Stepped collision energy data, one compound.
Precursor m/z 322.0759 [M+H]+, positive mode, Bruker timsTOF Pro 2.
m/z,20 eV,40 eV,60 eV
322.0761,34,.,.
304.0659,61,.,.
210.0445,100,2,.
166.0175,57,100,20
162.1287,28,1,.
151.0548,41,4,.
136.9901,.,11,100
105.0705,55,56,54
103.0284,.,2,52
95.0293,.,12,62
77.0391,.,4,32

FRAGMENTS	304.0659 C15H12ClFN3O+, 136.9901 C6H2ClN2+, 103.0284 C6H3N2+, 95.0293 C6H4F+, 77.0391 C6H5+
FORMULA	C15H13ClFN3O2
SMILES	N#Cc1cnc(NCC(O)COc2ccc(F)cc2)c(Cl)c1
